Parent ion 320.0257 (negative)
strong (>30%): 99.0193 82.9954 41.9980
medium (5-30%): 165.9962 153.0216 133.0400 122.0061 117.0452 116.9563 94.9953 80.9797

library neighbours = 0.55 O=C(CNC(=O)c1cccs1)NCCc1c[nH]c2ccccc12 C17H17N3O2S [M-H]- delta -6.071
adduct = [M-H]-
formula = C14H12ClN3O2S
fragments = 153.0216 C7H6ClN2-; 117.0452 C7H5N2-; 99.0193 C3H3N2O2-; 82.9954 C4H3S-; 41.9980 CNO-
diagnostic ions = 41.9980 = cyanate
rdbe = 10
groups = amide; benzene ring; thiophene; aryl chloride
smiles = O=C(CNC(=O)c1cccs1)NN=Cc1cccc(Cl)c1
instrument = Orbitrap ID-X
collision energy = NCE 60
